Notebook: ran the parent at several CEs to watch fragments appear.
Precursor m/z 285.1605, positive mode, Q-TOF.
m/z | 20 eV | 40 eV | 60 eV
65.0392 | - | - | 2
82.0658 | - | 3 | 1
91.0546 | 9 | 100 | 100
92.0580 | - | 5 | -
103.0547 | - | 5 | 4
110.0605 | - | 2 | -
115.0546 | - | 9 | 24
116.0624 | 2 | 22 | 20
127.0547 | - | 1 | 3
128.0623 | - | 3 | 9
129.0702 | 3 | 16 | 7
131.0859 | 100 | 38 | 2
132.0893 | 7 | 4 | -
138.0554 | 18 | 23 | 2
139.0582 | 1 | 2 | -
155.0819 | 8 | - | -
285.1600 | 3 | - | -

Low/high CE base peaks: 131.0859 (C10H11+) / 91.0546 (C7H7+).
adduct	[M+H]+
fragments	138.0554 C7H8NO2+, 131.0859 C10H11+, 129.0702 C10H9+, 116.0624 C9H8+, 115.0546 C9H7+, 91.0546 C7H7+
formula	C17H20N2O2
smiles	CC(C)c1ocnc1C(=O)NC1CC(c2ccccc2)C1
